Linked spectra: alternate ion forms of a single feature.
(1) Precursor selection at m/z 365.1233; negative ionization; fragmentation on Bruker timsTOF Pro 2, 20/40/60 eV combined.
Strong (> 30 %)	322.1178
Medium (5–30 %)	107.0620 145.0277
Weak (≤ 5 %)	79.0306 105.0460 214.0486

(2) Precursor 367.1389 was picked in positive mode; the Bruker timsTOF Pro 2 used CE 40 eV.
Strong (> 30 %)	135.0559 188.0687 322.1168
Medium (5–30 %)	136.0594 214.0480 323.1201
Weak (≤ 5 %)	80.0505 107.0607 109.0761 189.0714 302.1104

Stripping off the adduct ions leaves 366.1306 from 365.1233 as [M-H]-; 366.1316 from 367.1389 as [M+H]+.
FORMULA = C17H17F3N4O2
FRAGMENTS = from the [M-H]- precursor, 322.1178 C16H15F3N3O-; 145.0277 C7H4F3-; 107.0620 C6H7N2-; 105.0460 C6H5N2-
SMILES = CC(NC(=O)c1cnn2c1CCC2)(C(N)=O)c1cccc(C(F)(F)F)c1
